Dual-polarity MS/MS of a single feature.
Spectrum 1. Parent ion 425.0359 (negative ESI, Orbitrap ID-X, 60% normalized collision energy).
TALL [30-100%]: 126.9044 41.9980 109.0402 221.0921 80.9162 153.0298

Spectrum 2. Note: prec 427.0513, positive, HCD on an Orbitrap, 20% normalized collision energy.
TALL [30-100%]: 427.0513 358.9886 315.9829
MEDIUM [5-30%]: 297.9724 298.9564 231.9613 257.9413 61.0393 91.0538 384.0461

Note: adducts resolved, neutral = 426.0432 from 425.0359 as [M-H]-, 426.0440 from 427.0513 as [M+H]+.
Question: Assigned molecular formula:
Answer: C17H19IN2O3
Question: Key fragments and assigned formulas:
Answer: from the [M+H]+ precursor, 358.9886 C12H12IN2O3+, 315.9829 C11H11INO2+, 298.9564 C11H8IO2+, 297.9724 C11H9INO+, 231.9613 C7H7IN+
Question: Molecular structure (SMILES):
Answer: CC1=C(C(=O)OC2CCCC2)C(c2cccc(I)c2)NC(=O)N1
Question: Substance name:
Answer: cyclopentyl 4-(3-iodophenyl)-6-methyl-2-oxo-1,2,3,4-tetrahydropyrimidine-5-carboxylate
